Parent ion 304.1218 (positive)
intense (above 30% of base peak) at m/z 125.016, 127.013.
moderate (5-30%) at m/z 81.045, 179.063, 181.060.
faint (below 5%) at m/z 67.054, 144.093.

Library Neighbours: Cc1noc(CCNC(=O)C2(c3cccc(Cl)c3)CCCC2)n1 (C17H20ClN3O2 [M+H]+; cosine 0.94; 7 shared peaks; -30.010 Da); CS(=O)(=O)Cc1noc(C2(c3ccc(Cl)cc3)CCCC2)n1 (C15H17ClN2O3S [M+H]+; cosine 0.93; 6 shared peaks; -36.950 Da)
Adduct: [M+H]+
Formula: C16H18ClN3O
Fragments: 179.063 C11H12Cl+; 125.016 C7H6Cl+; 81.045 C4H5N2+
Rdbe: 9
Smiles: O=C(NCc1cc[nH]n1)C1(c2ccc(Cl)cc2)CCCC1
Instrument: Bruker timsTOF Pro 2
Collision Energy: 40 eV
Ccs: 174.1
